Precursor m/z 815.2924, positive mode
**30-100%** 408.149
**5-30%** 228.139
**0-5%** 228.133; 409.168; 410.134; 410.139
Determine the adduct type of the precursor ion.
[2M+H]+
Suggest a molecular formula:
C21H21N5O2S
What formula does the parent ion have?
C42H43N10O4S2+
What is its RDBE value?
14
Can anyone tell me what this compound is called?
1-(4-cyanophenyl)-N-(3-{5H,6H,7H,8H,9H-[1,2,4]triazolo[4,3-a]azepin-3-yl}phenyl)methanesulfonamide
Give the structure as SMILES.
N#Cc1ccc(CS(=O)(=O)Nc2cccc(-c3nnc4n3CCCCC4)c2)cc1
Which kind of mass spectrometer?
Bruker timsTOF Pro 2
Energy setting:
20/40/60 eV combined
CCS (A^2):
260.1
